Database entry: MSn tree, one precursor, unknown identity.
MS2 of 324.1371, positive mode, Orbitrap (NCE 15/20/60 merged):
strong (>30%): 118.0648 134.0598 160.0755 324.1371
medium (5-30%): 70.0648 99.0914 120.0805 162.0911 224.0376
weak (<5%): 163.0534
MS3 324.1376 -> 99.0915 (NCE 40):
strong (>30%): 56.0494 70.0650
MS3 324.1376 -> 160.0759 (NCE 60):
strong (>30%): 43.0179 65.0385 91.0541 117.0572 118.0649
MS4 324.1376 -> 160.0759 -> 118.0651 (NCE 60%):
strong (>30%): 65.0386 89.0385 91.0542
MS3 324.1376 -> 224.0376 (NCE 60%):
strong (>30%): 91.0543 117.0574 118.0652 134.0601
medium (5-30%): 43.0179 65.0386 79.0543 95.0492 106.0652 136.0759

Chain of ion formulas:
C15H22N3O3S+ -(C10H11NO3S)-> C5H11N2+
C15H22N3O3S+ -(C5H12N2O2S)-> C10H10NO+ -(C2H2O)-> C8H8N+
C15H22N3O3S+ -(C5H12N2)-> C10H10NO3S+
Give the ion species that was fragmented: [M+H]+. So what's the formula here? C15H21N3O3S. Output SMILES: O=S(=O)(c1ccc2c(c1)CCN2C(C)=O)N1CCCNCC1.
